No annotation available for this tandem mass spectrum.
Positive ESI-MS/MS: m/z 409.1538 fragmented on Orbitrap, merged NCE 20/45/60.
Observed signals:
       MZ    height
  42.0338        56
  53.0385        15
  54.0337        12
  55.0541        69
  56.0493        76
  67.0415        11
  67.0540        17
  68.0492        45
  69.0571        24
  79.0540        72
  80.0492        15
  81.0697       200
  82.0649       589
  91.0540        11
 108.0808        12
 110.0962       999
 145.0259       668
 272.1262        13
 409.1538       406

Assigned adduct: [M+H]+. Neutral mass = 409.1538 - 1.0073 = 408.1465 Da.
Mass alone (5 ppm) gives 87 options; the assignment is C21H20F4N2O2, error +1.1 ppm, RDBE 11.
Reading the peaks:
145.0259 C7H4F3+, loss of C14H17FN2O2
110.0962 C7H12N+, loss of C14H9F4NO2
82.0649 C5H8N+, loss of C16H13F4NO2
81.0697 C6H9+, loss of C15H12F4N2O2
79.0540 C6H7+, loss of C15H14F4N2O2
56.0493 C3H6N+, loss of C18H15F4NO2
55.0541 C4H7+, loss of C17H14F4N2O2
The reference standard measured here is Tarafenacin, C21H20F4N2O2, O=C(OC1CN2CCC1CC2)N(Cc1cc(F)c(F)c(F)c1)c1cccc(F)c1.
